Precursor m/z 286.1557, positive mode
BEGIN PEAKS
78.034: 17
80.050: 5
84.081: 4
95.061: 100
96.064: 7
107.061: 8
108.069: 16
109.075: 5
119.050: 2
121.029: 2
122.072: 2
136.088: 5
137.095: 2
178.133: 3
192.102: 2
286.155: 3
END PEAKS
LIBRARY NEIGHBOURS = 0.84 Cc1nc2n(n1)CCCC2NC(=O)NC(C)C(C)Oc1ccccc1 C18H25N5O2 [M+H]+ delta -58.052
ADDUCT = [M+H]+
CANDIDATE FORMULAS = C16H19N3O2 (+2.4 ppm), C14H24NO3P (-3.4 ppm), C15H24ClNO2 (-4.0 ppm), C9H24FN5S2 (+9.5 ppm); 20 CHNOPSFCl formulas within 10 ppm
FORMULA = C16H19N3O2
GROUPS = tertiary amine; benzene ring; pyridine
SMILES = CN(Cc1ccnc(N)c1)CC1COc2ccccc2O1
INSTRUMENT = Bruker timsTOF Pro 2
COLLISION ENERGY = 40 eV
CCS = 163.2
